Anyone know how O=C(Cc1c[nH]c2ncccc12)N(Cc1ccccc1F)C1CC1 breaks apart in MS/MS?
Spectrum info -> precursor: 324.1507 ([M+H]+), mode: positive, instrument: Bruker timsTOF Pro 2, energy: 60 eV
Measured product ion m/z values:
131.061:100 104.050:8 109.046:7 159.056:5
